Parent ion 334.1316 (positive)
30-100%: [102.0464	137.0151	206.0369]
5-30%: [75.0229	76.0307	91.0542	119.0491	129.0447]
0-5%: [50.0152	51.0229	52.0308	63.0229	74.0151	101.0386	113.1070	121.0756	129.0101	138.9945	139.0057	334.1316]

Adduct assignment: [M+H]+. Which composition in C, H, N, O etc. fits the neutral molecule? C17H20ClN3O2. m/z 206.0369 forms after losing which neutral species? C6H12N2O. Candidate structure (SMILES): Cc1nc(CN2CC(=O)N(C)C(C)C2)oc1-c1ccc(Cl)cc1. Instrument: Orbitrap ID-X, MSn scans merged into one pseudo-MS2. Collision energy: NCE 15/20/40/60 merged.
